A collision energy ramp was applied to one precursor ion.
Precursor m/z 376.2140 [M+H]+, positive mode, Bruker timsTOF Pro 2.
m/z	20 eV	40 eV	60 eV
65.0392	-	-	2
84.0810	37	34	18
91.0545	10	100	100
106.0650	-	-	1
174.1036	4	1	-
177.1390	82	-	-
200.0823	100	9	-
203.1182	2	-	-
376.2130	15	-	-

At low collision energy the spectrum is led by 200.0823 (C11H10N3O+); at high energy, 91.0545 (C7H7+) takes over.
1. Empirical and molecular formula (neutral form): C22H25N5O
2. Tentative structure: c1ccccc1NC1CCCN(C(=O)Nc2ccn(Cc3ccccc3)n2)C1
